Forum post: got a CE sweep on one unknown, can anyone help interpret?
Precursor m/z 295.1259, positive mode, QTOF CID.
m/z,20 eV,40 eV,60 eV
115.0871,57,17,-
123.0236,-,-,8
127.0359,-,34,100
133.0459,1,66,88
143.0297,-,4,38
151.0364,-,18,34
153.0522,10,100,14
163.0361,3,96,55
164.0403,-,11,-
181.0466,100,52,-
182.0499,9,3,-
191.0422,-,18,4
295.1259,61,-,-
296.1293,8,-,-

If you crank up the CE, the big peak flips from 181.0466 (C10H7F2O+) to 127.0359 (C7H5F2+).
Which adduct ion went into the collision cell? [M+H]+. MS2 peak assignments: 181.0466 C10H7F2O+, 163.0361 C10H5F2+, 153.0522 C9H7F2+, 151.0364 C9H5F2+, 127.0359 C7H5F2+, 115.0871 C5H11N2O+. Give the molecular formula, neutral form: C15H16F2N2O2. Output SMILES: CC1(C(N)=O)CN(C(=O)C2CC2c2ccc(F)cc2F)C1.
